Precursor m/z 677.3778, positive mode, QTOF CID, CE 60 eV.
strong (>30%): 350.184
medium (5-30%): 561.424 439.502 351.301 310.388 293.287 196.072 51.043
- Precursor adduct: [2M+Na]+
- Formula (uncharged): C19H25N3O2
